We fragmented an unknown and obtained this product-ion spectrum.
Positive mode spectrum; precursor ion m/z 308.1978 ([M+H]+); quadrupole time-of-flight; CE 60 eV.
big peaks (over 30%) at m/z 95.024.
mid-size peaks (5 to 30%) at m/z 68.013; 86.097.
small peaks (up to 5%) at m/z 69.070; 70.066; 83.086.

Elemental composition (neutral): C16H25N3O3. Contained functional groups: carboxylic acid, amide, pyrazole. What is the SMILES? CC(C)(C)C(NC(=O)c1cnn(C2CCCCC2)c1)C(=O)O.
